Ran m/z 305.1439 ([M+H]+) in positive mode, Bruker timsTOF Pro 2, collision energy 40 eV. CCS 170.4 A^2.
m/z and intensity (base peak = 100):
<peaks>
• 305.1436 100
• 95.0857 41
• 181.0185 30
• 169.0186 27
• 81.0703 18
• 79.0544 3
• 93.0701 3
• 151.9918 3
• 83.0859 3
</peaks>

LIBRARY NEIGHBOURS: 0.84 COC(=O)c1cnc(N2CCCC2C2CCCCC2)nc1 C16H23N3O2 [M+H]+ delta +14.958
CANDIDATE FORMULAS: C15H20N4OS (+2.8 ppm), C14H25ClN2OS (-3.3 ppm), C14H22ClFN2O2 (+4.1 ppm), C14H24O5S (+7.2 ppm); 32 CHNOPSFCl formulas within 10 ppm
FORMULA: C15H20N4OS
SMILES: c1cc(-c2nnc(N3CCCC4(CCCCC4)C3)s2)no1
